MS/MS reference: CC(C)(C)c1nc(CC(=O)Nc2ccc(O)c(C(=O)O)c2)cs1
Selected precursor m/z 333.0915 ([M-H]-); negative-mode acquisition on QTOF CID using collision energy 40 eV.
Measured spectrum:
ProductMz	70.9953	78.0343	106.0294	107.0372	108.0450	134.0248	180.0489	289.1016
rel. int.	0.050	0.042	0.115	0.475	0.400	1.000	0.045	0.912
annotation	-	C5H4N-	C6H4NO-	-	C6H6NO-	C7H4NO2-	C9H10NOS-	C15H17N2O2S-
Ion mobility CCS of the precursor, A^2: 176.3
